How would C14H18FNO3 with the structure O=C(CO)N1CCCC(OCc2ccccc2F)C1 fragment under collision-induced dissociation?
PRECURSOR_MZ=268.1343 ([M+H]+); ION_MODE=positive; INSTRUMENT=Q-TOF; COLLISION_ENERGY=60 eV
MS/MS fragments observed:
109.046 100 [C7H6F+]; 89.039 4 [C7H5+]; 84.081 6 [C5H10N+]
83.030 41
